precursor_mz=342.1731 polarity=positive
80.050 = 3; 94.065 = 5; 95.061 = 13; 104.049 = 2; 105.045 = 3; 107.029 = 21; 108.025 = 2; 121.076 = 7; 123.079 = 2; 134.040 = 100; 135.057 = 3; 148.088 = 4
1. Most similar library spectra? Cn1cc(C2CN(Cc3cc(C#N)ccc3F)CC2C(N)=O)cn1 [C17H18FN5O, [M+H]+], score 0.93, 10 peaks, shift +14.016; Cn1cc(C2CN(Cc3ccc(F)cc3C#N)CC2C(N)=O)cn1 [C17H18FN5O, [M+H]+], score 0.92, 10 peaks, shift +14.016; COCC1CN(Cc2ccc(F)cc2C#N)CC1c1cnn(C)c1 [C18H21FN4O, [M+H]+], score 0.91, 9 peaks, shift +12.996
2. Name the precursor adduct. [M+H]+
3. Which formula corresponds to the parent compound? C18H20FN5O
4. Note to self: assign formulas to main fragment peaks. 134.040 C8H5FN+; 121.076 C7H9N2+; 107.029 C7H4F+; 95.061 C5H7N2+; 94.065 C6H8N+
5. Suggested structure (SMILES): CNC(=O)C1CN(Cc2cc(C#N)ccc2F)CC1c1cnn(C)c1
6. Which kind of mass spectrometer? Bruker timsTOF Pro 2
7. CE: 60 eV
8. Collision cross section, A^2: 186.7
